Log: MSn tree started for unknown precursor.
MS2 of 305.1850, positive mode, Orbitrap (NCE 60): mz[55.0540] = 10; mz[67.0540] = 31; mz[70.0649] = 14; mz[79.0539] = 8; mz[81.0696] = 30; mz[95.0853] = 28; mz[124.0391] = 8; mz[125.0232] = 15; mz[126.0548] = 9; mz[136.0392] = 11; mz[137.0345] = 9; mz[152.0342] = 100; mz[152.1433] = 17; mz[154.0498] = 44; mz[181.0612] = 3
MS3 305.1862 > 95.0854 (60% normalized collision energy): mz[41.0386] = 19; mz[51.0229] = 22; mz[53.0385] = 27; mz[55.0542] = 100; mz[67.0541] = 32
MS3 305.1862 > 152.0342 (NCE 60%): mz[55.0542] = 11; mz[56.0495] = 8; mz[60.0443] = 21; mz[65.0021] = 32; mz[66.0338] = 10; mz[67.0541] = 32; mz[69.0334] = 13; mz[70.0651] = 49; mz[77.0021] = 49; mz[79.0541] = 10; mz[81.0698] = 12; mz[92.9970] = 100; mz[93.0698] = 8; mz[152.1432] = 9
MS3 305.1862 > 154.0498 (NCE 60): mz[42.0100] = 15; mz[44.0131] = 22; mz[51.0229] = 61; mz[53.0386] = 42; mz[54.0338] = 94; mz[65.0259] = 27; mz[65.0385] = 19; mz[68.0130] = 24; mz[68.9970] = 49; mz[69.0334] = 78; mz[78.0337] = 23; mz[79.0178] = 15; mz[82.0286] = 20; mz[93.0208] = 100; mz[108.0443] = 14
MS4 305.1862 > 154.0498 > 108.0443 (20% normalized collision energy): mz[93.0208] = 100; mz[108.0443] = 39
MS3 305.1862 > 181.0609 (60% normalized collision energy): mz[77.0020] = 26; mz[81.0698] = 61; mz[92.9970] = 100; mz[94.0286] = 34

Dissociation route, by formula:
C17H25N2O3+ -(C10H14N2O3)-> C7H11+
C17H25N2O3+ -(C10H19N)-> C7H6NO3+
C17H25N2O3+ -(C10H17N)-> C7H8NO3+ -(CH2O2)-> C6H6NO+
C17H25N2O3+ -(C9H16)-> C8H9N2O3+
Question: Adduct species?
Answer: [M+H]+
Question: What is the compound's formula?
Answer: C17H24N2O3
Question: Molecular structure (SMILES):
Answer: COc1cc(=O)[nH]cc1C(=O)N1CCCC1C1CCCCC1
